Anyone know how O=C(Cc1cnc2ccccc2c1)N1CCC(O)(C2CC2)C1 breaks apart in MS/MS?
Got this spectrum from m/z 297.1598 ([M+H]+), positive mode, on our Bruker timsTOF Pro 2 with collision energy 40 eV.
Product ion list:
110.097 [46%] 142.066 [37%] 143.073 [50%] 144.081 [100%] 149.060 [34%] 170.061 [97%] 192.103 [13%] 297.160 [15%]
Collision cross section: 176.2
